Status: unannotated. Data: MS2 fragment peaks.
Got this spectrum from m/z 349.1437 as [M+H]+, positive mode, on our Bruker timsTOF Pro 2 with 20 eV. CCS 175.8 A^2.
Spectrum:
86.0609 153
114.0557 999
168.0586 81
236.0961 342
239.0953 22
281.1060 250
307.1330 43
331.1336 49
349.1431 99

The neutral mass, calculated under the [M+H]+ assumption, is 349.1437 - 1.0073 = 348.1364 Da.
Accurate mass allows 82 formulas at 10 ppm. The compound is C17H21ClN4O2 (+3.2 ppm, 9 rings plus double bonds).
Fragment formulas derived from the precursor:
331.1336 C17H20ClN4O+, loss of water (H2O)
307.1330 C15H20ClN4O+, loss of ketene (C2H2O)
281.1060 C14H18ClN2O2+, loss of C3H4N2
236.0961 C12H15ClN3+, loss of C5H7NO2
168.0586 C9H11ClN+, loss of C8H11N3O2
114.0557 C5H8NO2+, loss of C12H14ClN3
86.0609 C4H8NO+, loss of C13H14ClN3O
Give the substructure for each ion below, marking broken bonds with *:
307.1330 *N(C)CC(=O)NC(C)C(c1ccccc1Cl)n1cccn1
281.1060 *C(c1ccccc1Cl)C(C)NC(=O)CN(C)C(C)=O
236.0961 *NC(C)C(c1ccccc1Cl)n1cccn1
168.0586 *NC(C)C(*)c1ccccc1Cl
The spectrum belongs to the C17H21ClN4O2 compound CC(=O)N(C)CC(=O)NC(C)C(c1ccccc1Cl)n1cccn1.
Some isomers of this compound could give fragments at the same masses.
